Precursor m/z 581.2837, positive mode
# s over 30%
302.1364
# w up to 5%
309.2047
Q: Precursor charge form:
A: [2M+Na]+
Q: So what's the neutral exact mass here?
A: 279.1471
Q: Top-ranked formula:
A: C15H21NO4
Q: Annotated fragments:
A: 302.1364 C15H21NNaO4+
Q: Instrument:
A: Bruker timsTOF Pro 2
Q: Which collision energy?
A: stepped 20/40/60 eV
Q: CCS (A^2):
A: 249.4
